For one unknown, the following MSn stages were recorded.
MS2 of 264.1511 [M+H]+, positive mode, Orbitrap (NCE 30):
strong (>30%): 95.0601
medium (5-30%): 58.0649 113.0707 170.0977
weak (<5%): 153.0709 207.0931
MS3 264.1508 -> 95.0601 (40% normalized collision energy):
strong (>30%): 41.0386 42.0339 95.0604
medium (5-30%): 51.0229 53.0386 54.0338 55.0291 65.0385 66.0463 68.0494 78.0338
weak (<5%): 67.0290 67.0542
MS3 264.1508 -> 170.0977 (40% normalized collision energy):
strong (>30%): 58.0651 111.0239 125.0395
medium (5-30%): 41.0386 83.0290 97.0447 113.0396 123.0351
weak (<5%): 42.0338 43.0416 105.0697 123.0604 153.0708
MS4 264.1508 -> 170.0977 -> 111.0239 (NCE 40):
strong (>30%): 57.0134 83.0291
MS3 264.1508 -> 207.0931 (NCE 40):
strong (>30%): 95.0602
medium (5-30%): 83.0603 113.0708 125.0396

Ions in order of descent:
C14H19FN3O+ -(C9H12FNO)-> C5H7N2+
C14H19FN3O+ -(C5H6N2)-> C9H13FNO+ -(C3H9N)-> C6H4FO+
{"formula": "C14H18FN3O", "smiles": "c1(OCC(C)NCc2cc(C)[nH]n2)ccc(F)cc1"}
